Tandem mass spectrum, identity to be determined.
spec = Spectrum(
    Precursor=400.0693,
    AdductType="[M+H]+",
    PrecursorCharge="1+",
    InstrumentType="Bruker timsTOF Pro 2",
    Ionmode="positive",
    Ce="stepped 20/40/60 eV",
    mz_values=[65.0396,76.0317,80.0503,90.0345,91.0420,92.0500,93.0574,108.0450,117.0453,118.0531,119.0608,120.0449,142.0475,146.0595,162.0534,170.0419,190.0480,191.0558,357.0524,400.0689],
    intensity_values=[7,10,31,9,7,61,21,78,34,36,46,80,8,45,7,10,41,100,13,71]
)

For [M+H]+ the neutral molecule weighs 400.0693 - 1.0073 = 399.0620.
202 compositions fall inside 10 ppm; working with C15H12F3N5O3S (+1.8 ppm; RDBE 11).
Fragment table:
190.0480 C8H7F3NO+, loss of C7H6N4O2S
162.0534 C7H7F3N+, loss of C8H6N4O3S
120.0449 C7H6NO+, loss of C8H7F3N4O2S
The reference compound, O=S(=O)(Nc1ccccc1OCC(F)(F)F)c1cccc(-n2cnnn2)c1, has the formula C15H12F3N5O3S.
